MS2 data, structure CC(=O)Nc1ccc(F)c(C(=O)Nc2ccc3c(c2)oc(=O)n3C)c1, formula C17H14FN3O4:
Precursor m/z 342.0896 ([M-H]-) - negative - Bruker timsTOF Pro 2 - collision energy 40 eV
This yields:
82.0303 8
90.0353 10 C6H4N-
110.0419 50 C6H5FN-
132.0458 100 C8H6NO-
136.0213 6 C7H3FNO-
152.0524 55 C8H7FNO-
161.0355 14 C8H5N2O2-
CCS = 185.6
